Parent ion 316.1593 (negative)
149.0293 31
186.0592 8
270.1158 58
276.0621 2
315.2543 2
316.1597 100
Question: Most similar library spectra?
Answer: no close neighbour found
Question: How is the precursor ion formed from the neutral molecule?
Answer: [M-H]-
Question: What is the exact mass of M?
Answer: 317.1661
Question: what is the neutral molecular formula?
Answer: C15H27NO4S
Question: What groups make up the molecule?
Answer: methoxy; sulfonamide
Question: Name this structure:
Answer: N-{3-ethoxyspiro[3.4]octan-1-yl}-1-(methoxymethyl)cyclopropane-1-sulfonamide
Question: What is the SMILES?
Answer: C1(OCC)CC(NS(=O)(=O)C2(COC)CC2)C12CCCC2
Question: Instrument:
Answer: Bruker timsTOF Pro 2
Question: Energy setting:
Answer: 20 eV
Question: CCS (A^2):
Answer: 177.7
